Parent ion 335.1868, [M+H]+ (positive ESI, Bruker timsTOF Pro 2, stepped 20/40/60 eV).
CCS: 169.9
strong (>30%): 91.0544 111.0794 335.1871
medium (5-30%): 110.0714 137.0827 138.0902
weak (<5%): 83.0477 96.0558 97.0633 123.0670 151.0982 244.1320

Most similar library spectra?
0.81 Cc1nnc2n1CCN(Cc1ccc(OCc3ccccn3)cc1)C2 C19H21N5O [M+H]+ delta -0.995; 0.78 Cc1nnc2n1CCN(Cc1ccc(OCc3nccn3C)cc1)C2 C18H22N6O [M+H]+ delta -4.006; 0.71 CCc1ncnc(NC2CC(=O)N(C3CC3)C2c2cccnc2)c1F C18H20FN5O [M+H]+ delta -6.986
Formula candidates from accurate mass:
C20H22N4O (+0.5 ppm), C17H31FOS2 (-1.5 ppm), C15H28FN2O3P (-7.9 ppm), C16H28ClFN2O2 (-8.4 ppm); 34 CHNOPSFCl formulas within 10 ppm
Provide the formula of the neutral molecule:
C20H22N4O
For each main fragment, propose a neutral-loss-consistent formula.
244.1320 C13H16N4O+; 137.0827 C6H9N4+; 110.0714 C5H8N3+; 91.0544 C7H7+
Hallmark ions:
91.0544 = benzyl/tropylium
Unsaturation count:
12
Groups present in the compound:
tertiary amine, benzene ring
Best-matching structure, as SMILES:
c1cccc(COc2ccc(CN3CCn4c(C)nnc4C3)cc2)c1
Identity:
7-{[4-(benzyloxy)phenyl]methyl}-3-methyl-5H,6H,7H,8H-[1,2,4]triazolo[4,3-a]pyrazine
